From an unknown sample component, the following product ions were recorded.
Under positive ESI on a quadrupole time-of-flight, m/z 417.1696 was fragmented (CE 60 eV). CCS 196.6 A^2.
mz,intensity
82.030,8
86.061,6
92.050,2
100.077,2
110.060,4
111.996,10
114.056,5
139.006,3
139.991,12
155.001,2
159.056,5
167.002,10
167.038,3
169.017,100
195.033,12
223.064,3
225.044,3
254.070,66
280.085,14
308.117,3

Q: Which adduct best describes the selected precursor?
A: [M+H]+
Q: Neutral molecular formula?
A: C21H25ClN4O3
Q: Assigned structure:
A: Cc1ccnc(OC2CCN(c3ncc(C(=O)N4CCOCC4)cc3Cl)CC2)c1
